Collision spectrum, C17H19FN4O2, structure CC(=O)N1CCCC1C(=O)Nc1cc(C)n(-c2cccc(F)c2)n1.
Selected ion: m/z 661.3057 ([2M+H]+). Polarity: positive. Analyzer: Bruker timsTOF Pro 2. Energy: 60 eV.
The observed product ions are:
- Intense [30-100%]: 112.076
- Moderate [5-30%]: 70.065,192.093,216.093,313.146
